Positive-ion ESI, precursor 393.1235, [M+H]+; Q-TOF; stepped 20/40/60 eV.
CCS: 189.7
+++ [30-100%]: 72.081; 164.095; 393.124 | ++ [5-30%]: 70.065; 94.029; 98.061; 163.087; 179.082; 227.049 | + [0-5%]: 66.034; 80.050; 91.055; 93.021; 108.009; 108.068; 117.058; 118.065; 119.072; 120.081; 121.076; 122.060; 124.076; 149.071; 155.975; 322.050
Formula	C17H20N4O5S
Smiles	C1CCN(C(=O)c2cc(S(=O)(=O)Nc3ccc(CC)c([N+](=O)[O-])c3)c[nH]2)C1
